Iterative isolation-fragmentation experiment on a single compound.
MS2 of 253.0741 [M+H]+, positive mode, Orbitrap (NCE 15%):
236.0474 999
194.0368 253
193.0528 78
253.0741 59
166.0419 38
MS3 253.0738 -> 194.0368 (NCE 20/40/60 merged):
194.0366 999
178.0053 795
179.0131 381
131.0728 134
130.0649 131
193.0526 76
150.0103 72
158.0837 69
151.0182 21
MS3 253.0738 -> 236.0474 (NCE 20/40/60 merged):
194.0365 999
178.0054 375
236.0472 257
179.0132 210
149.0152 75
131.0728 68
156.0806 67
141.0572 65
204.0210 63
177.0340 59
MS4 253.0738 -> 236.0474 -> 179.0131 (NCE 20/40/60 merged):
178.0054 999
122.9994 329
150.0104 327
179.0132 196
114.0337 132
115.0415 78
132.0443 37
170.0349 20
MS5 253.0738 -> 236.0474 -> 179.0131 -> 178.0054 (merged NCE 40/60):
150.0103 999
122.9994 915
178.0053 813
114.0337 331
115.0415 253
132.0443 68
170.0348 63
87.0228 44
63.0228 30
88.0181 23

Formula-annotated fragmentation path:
C12H14ClN2O2+ -(C2H5NO)-> C10H9ClNO+
C12H14ClN2O2+ -(H3N)-> C12H11ClNO2+
Q: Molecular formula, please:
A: C12H13ClN2O2
Q: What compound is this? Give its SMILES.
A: COC(=O)C(N)Cc1c[nH]c2c(Cl)cccc12
Q: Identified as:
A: methyl 2-amino-3-(7-chloro-1H-indol-3-yl)propanoate
